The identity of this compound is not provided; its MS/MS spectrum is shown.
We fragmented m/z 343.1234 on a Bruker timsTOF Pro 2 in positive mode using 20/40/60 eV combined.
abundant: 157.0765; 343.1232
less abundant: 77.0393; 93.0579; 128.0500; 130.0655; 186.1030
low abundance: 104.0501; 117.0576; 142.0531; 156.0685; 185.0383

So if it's [M+H]+, the molecule itself is 343.1234 - 1.0073 = 342.1161 Da.
Accurate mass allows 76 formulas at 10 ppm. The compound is C17H18N4O2S (+3.1 ppm, 11 rings plus double bonds).
Explaining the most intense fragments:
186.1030 C11H12N3+, loss of C6H7NO2S
157.0765 C10H9N2+, loss of C7H10N2O2S
156.0685 C10H8N2+, loss of C7H11N2O2S
142.0531 C9H6N2+, loss of C8H13N2O2S
128.0500 C9H6N+, loss of C8H13N3O2S
93.0579 C6H7N+, loss of C11H12N3O2S
77.0393 C6H5+, loss of C11H14N4O2S; phenyl
Fragment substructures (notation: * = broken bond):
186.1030 *N(C)Cc1cnn(-c2ccccc2)c1
157.0765 *Cc1cnn(-c2ccccc2)c1
156.0685 *Cc1cnn(-c2ccccc2)c1
142.0531 *c1cnn(-c2ccccc2)c1
Pretty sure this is Cc1ccncc1S(=O)(=O)N(C)Cc1cnn(-c2ccccc2)c1 - formula checks out as C17H18N4O2S.
